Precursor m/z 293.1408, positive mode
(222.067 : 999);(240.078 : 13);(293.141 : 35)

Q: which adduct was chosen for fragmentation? [M+H]+
Possible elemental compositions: C14H25FOS2 (+1.5 ppm), C17H16N4O (+3.8 ppm), C12H22FN2O3P (-5.8 ppm), C12H16F4N4 (+8.3 ppm); 25 CHNOPSFCl formulas within 10 ppm
Composition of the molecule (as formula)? C17H16N4O
Output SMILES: C1CC1N(C)C(=O)c1cnn2c(-c3ccccc3)ccnc12
Which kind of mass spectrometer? Bruker timsTOF Pro 2
CE: 20 eV
